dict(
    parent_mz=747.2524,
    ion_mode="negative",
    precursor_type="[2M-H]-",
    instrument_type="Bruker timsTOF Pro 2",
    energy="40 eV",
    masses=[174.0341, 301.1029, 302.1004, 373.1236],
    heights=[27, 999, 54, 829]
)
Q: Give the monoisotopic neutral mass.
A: 374.1300
Q: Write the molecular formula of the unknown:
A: C19H22N2O4S
Q: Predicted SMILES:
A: Cc1ccccc1-c1nc(C(=O)N(CCC(=O)O)CC2CCCO2)cs1
